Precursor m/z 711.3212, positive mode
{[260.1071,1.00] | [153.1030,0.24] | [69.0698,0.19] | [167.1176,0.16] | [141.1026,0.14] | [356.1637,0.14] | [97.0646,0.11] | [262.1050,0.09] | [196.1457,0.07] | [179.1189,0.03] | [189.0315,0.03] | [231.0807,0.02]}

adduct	[2M+H]+
formula	C16H25N3O4S
smiles	C1CCCC1C(=O)N1CC(S(=O)(=O)NCc2cc(C(C)C)no2)C1
instrument	Bruker timsTOF Pro 2
collision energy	60 eV
ccs	262.4
